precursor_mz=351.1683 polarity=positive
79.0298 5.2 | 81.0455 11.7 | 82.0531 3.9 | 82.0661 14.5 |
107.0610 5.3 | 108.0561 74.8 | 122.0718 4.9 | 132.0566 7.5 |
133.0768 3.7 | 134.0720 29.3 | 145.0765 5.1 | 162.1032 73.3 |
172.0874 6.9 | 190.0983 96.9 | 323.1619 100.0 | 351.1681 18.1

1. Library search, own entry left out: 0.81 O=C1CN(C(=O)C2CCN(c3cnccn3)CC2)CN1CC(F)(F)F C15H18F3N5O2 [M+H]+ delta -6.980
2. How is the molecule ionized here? [M+H]+
3. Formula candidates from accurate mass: C19H21F3N2O (+1.2 ppm), C17H18N8O (+1.9 ppm), C17H29ClFO2P (+9.3 ppm), C15H26O9 (+9.5 ppm); 56 CHNOPSFCl formulas within 10 ppm
4. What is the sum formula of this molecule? C17H18N8O
5. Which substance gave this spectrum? 1-(pyrazin-2-yl)-N-[4-(1H-1,2,3,4-tetrazol-5-yl)phenyl]piperidine-4-carboxamide
6. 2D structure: N1(c2cnccn2)CCC(C(=O)Nc2ccc(-c3nnn[nH]3)cc2)CC1
7. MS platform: Bruker timsTOF Pro 2
8. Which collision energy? stepped 20/40/60 eV
9. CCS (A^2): 175.3
